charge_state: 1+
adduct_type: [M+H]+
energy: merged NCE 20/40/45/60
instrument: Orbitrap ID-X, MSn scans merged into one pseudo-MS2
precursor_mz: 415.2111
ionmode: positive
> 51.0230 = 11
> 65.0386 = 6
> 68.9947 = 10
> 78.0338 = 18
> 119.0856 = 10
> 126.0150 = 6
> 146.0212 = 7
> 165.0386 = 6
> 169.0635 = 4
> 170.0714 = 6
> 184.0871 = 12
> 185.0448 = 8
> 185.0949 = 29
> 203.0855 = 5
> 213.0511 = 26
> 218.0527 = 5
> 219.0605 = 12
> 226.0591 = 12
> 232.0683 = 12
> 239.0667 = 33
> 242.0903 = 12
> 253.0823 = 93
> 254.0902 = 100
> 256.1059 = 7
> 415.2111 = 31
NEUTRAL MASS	414.2031
FORMULA	C23H25F3N4
SMILES	FC(F)(F)c1c(CN2CCC(c3ccccc3)CC2)ccn2c(CC3CC3)nnc12
